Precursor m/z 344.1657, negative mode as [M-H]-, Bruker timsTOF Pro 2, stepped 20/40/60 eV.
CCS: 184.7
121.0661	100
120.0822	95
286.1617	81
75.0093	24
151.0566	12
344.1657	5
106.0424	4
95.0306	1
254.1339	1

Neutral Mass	345.1740
Formula	C20H24FNO3
Groups	amide, alcohol, benzene ring, aryl fluoride
Smiles	Cc1cc(C)cc(OCC(=O)NCC(CO)Cc2ccc(F)cc2)c1
Name	2-(3,5-dimethylphenoxy)-N-{2-[(4-fluorophenyl)methyl]-3-hydroxypropyl}acetamide
